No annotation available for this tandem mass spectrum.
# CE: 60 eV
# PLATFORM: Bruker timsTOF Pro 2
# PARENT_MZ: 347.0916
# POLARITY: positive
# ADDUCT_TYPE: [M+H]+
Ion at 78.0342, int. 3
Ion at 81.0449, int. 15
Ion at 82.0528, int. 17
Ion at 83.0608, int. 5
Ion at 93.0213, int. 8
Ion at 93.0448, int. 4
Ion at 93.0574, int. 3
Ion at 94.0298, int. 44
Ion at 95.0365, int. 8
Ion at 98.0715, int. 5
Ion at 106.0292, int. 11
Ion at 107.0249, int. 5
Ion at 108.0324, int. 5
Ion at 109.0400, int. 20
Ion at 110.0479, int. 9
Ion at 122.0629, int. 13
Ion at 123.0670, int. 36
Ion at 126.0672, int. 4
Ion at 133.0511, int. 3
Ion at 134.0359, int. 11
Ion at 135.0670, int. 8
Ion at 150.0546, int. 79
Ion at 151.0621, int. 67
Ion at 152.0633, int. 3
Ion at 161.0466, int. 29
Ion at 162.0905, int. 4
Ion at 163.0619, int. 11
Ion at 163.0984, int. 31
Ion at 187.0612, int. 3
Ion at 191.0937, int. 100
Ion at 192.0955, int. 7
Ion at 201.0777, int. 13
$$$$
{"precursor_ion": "C16H16ClN4O3+", "formula": "C16H15ClN4O3", "rdbe": "11", "smiles": "CC(C)(Oc1ccc(Cl)cc1)C(=O)Nc1nnc(-c2ccoc2)[nH]1"}
